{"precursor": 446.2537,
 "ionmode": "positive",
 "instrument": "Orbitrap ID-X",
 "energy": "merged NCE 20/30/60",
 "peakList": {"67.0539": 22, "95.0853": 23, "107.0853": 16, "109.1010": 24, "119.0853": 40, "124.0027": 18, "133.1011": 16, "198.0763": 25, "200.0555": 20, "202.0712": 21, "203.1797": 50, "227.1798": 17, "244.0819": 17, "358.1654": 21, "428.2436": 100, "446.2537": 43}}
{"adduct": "[M+H]+", "candidate_formulas": "C25H35NO6 (0.0 ppm), C17H37ClFN5O5 (-0.7 ppm), C17H39N3O8S (+1.4 ppm), C14H37ClN9O3P (+4.2 ppm); 42 CHNOPSFCl formulas within 5 ppm", "formula": "C25H35NO6"}
